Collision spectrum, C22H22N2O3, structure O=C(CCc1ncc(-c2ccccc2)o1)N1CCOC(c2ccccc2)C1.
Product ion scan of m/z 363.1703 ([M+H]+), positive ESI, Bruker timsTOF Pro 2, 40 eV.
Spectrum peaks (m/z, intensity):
103.0549 319
117.0707 47
158.0609 999
164.1079 38
172.0762 66
200.0714 458
Ion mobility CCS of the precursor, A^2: 196.1
